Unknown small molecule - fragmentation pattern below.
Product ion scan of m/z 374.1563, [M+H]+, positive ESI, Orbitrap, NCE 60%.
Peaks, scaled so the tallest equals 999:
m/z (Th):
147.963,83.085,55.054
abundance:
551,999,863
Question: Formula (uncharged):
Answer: C16H27N3O3S2
Question: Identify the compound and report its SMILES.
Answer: CCCCC1CCC(C(=O)Nc2nnc(S(=O)(=O)CCC)s2)CC1
Question: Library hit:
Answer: 4-butyl-N-[5-(propylsulfonyl)-1,3,4-thiadiazol-2-yl]cyclohexanecarboxamide
